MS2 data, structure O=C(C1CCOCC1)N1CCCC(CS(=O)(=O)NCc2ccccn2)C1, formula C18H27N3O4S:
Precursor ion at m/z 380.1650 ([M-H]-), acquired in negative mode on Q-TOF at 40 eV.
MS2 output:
{171.0236, 100%} = C6H7N2O2S-
{380.1654, 55%} = C18H26N3O4S-
{268.1130, 37%} = C12H18N3O2S-
{63.9631, 27%} = O2S-
{274.1116, 19%} = C12H20NO4S-
{210.1496, 8%} = C12H20NO2-
{153.0134, 8%} = C6H5N2OS-
{180.1399, 6%} = C11H18NO-
{64.9705, 5%} = HO2S-
{170.0160, 5%}
{107.0611, 3%} = C6H7N2-
Collision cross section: 189.5
